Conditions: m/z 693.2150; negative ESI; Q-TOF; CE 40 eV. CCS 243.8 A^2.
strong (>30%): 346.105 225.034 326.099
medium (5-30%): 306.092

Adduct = [2M-H]-
Formula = C14H19F2N3O3S
Precursor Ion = C28H37F4N6O6S2-
Fragments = 306.092 C14H16N3O3S-
Groups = sulfonamide, urea, benzene ring, pyrrolidine
Smiles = CC(NC(=O)N1CCCC1C(F)F)c1cccc(S(N)(=O)=O)c1
